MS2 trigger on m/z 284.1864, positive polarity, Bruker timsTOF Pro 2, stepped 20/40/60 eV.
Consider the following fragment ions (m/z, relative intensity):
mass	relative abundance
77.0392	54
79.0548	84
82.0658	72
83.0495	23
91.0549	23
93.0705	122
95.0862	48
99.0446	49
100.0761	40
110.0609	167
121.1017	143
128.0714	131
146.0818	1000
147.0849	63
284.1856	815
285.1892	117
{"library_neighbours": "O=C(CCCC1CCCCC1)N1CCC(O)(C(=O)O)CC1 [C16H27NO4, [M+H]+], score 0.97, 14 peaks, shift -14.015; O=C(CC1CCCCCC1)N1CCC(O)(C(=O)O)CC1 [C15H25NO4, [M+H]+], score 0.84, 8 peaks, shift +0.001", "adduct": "[M+H]+", "neutral_mass": "283.1784", "candidate_formulas": "C8H25N7O2S (+0.3 ppm), C15H25NO4 (+2.7 ppm), C9H26N5O3P (+6.3 ppm), C16H26FNS (+7.5 ppm), C8H22FN7O3 (+8.1 ppm); 11 CHNOPSFCl formulas within 10 ppm", "formula": "C15H25NO4", "fragments": "146.0818 C6H12NO3+, 128.0714 C6H10NO2+, 121.1017 C9H13+, 110.0609 C6H8NO+, 93.0705 C7H9+, 82.0658 C5H8N+, 79.0548 C6H7+, 77.0392 C6H5+", "smiles": "O=C(CCCC1CCCC1)N1CCC(O)(C(=O)O)CC1"}
